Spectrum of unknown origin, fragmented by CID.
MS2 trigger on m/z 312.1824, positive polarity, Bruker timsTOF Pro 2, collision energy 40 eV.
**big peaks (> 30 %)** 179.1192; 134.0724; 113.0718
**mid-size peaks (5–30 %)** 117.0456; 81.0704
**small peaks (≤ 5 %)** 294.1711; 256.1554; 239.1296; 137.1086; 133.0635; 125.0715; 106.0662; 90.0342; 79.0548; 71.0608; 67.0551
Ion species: [M+H]+
Calc. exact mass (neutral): 311.1746
Which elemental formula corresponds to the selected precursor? C17H22N5O+
Formula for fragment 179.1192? C10H15N2O+
Interpret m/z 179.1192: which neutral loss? C7H7N3
Which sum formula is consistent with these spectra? C17H21N5O
What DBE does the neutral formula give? 10
Any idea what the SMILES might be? CCc1nnc(CC2CCC(Nc3ccc(C#N)c(C)n3)C2)o1
